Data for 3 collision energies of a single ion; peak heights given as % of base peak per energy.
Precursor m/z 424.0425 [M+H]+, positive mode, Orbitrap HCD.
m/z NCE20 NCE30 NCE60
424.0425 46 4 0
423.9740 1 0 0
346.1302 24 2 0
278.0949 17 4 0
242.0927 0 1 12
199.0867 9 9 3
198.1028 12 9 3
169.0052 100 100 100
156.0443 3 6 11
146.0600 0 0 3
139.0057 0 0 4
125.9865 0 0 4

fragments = 278.0949 C15H17ClNO2+; 169.0052 C8H6ClO2+
formula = C18H19BrClN3O2
smiles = COc1ccc(Cl)cc1C(=O)N1C2CCC1CC(n1cc(Br)cn1)C2
